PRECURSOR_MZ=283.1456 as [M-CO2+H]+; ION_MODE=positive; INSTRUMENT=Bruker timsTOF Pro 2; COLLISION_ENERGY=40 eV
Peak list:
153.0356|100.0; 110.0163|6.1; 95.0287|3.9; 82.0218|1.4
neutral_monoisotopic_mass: 326.1278. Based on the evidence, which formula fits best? C15H19FN2O5. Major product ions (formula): 153.0356 C8H6FO2+, 110.0163 C6H3FO+, 95.0287 C6H4F+. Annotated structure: COc1ccc(C(=O)N2CC(O)C(N(C)CC(=O)O)C2)c(F)c1.
